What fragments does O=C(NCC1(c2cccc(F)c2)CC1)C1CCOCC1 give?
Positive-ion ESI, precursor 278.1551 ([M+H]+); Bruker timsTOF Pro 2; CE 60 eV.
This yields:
109.0459,100 [C7H6F+]
101.0394,19
133.0459,17 [C9H6F+]
121.0454,15 [C8H6F+]
134.0531,12 [C9H7F+]
83.0302,9
127.0560,7
128.0628,6
146.0533,4 [C10H7F+]
147.0611,3 [C10H8F+]
136.0568,3 [C8H7FN+]
129.0706,3
137.0649,2 [C8H8FN+]
